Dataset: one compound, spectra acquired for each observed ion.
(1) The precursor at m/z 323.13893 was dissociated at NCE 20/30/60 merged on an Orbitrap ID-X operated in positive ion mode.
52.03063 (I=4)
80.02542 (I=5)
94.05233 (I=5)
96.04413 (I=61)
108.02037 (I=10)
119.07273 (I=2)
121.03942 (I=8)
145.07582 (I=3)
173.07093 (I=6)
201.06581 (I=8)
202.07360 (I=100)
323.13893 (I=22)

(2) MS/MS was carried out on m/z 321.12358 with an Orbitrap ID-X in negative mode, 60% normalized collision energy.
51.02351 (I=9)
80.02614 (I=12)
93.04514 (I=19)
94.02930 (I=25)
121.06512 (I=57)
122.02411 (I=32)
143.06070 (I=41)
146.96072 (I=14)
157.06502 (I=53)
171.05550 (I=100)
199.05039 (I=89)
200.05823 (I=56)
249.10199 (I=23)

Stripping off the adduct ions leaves 322.1317 from 323.13893 as [M+H]+; 322.1309 from 321.12358 as [M-H]-.
{"formula": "C19H18N2O3", "fragments": "from the [M+H]+ precursor, 202.07360 C11H10N2O2+; 201.06581 C11H9N2O2+; 121.03942 C6H5N2O+; 108.02037 C6H4O2+; 96.04413 C5H6NO+", "smiles": "Cc1ccc(C)c(OCc2ccc(C(=O)Nc3ccncc3)o2)c1"}
